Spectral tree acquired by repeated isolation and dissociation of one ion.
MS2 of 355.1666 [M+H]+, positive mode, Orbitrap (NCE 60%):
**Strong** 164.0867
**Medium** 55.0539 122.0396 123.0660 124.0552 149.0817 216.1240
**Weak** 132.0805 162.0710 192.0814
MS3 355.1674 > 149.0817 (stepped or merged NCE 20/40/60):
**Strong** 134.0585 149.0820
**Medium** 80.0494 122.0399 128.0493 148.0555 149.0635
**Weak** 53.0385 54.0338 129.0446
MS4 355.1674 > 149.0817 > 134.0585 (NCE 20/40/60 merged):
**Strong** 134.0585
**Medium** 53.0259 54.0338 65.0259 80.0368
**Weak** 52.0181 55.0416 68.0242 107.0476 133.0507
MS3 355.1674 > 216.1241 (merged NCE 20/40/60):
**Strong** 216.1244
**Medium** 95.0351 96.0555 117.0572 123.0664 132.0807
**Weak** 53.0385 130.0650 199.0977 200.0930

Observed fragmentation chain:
C18H20FN6O+ -(C11H11FN2O)-> C7H9N4+ -(CH3)-> C6H6N4+
C18H20FN6O+ -(C7H6FNO)-> C11H14N5+
{"formula": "C18H19FN6O", "smiles": "CCc1cc(NC2CCCN(c3ccccc3F)C2=O)n2ncnc2n1"}
